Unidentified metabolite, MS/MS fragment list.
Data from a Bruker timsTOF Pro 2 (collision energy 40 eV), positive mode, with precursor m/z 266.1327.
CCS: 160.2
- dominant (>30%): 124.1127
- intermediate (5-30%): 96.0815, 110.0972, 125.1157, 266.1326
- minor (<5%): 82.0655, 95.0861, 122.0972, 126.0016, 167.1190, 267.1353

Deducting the [M+H]+ adduct from the precursor gives 266.1327 - 1.0073 = 265.1254 Da.
Accurate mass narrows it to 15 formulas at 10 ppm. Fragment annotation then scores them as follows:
C13H19N3OS +2.0 ppm, 95%
C8H14F3N7 -3.2 ppm, 94%
C10H17F2N3O3 +6.1 ppm, 95%
C14H20NO2P +8.5 ppm, 94%
Spectrum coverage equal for C13H19N3OS and C10H17F2N3O3. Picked C13H19N3OS, +2.0 ppm, RDBE 6.
Interpretation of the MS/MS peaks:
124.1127 C8H14N+, loss of C5H6N2OS
110.0972 C7H12N+, loss of C6H8N2OS
96.0815 C6H10N+, loss of C7H10N2OS
Which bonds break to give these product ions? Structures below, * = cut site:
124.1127 *CC12CCCN1CCC2
110.0972 *C12CCCN1CCC2
Compound: Cc1cc(C(=O)NCC23CCCN2CCC3)ns1; Formula: C13H19N3OS
